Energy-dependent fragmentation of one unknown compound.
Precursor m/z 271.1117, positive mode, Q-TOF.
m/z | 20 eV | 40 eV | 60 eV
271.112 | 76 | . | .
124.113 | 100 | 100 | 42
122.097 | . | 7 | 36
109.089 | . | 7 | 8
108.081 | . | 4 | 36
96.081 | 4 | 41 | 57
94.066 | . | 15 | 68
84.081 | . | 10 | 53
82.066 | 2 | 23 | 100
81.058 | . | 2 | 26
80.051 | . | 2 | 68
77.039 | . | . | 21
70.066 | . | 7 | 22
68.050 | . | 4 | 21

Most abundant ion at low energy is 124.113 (C8H14N+); at high energy it is 82.066 (C5H8N+).
Adduct: [M+H]+
Formula: C12H18N2O3S
Smiles: C=CCN1CCC(NS(=O)(=O)c2ccco2)CC1
